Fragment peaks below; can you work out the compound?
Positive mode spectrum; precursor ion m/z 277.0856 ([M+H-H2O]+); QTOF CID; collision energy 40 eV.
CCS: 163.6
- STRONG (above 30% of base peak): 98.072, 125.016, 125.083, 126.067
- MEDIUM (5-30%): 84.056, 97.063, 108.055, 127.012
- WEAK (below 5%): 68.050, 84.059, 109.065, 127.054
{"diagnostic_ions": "125.016 = chlorobenzyl", "formula": "C13H15ClN4O2", "rdbe": "8", "smiles": "Cc1nc(C(CO)NC(=O)Cc2ccc(Cl)cc2)n[nH]1"}
